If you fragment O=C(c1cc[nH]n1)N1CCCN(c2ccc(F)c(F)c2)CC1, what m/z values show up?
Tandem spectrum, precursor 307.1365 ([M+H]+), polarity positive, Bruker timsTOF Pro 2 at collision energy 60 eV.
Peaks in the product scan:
# m/z;int;ion
95.0246;1000;C4H3N2O+
94.0406;72;
142.0473;63;C7H6F2N+
153.0393;32;C8H5F2N+
114.0277;27;C6H4F2+
156.0623;24;C8H8F2N+
CCS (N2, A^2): 165.2
